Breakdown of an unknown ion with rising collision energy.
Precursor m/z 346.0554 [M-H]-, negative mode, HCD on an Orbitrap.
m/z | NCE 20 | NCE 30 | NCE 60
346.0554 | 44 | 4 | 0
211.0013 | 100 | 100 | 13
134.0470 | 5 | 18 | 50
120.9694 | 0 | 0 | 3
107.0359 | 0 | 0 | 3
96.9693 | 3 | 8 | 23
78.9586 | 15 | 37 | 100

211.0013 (C5H8O7P-) is most intense at low collision energy but is overtaken by 78.9586 (O3P-) at high collision energy.
Question: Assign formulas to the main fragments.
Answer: 211.0013 C5H8O7P-, 134.0470 C5H4N5-, 96.9693 H2O4P-, 78.9586 O3P-
Question: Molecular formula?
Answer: C10H14N5O7P
Question: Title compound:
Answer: 3'-Adenylic acid
Question: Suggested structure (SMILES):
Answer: n1cn(C2OC(CO)C(OP(=O)(O)O)C2O)c2ncnc(N)c12
Question: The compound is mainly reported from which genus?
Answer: Homo
